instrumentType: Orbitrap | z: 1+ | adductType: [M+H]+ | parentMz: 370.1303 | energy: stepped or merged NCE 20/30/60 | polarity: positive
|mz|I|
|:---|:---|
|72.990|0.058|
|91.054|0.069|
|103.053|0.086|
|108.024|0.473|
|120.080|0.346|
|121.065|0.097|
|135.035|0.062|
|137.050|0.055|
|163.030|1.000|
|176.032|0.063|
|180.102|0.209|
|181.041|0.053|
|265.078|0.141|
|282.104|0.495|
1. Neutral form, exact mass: 369.1237
2. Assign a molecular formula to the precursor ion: C18H17FN5O3+
3. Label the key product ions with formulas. 180.102 C10H14NO2+; 121.065 C8H9O+; 120.080 C8H10N+; 108.024 C6H3FN+; 103.053 C8H7+; 91.054 C7H7+
4. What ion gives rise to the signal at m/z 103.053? C8H7+
5. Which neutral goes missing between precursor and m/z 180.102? C8H3FN4O
6. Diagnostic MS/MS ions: 120.080 = phenylalanine immonium; 91.054 = benzyl/tropylium
7. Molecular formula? C18H16FN5O3
8. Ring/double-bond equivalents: 13
9. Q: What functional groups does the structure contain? ester; amide; methoxy; benzene ring; aryl fluoride
10. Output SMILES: COC(=O)C(Cc1ccccc1)NC(=O)c1cc(F)ccc1-n1cnnn1
